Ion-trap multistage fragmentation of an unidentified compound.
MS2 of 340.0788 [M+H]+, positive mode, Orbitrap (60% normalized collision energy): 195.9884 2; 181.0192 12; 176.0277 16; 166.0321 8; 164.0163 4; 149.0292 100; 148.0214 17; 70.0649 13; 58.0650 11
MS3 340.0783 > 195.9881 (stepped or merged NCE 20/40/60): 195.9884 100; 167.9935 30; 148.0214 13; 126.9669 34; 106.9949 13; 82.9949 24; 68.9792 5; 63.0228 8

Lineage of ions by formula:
C14H18N3O3S2+ -(C6H12N2O2)-> C8H6NOS2+
Best-fit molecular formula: C14H17N3O3S2. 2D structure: CCC1C(=O)NCCN1S(=O)(=O)c1ccc2nc(C)sc2c1.
